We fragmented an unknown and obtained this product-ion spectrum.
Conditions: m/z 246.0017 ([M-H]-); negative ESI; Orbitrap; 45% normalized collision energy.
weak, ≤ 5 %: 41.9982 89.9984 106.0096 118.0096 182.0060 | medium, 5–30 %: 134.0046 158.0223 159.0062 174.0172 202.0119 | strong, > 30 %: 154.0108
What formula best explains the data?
C9H4F3NO4
What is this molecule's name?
6-oxo-4-(trifluoromethyl)-6H,7H-furo[2,3-b]pyridine-2-carboxylic acid
Putative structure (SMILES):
O=C(O)c1cc2c(C(F)(F)F)cc(=O)[nH]c2o1
